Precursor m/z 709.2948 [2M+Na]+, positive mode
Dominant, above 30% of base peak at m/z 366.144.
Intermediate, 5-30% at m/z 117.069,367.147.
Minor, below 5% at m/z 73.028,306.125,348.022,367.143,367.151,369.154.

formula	C18H21N3O4
smiles	COCCn1cc(C(=O)Nc2ccccc2N(C)C(C)=O)ccc1=O
instrument	Bruker timsTOF Pro 2
collision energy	60 eV
ccs	255.9
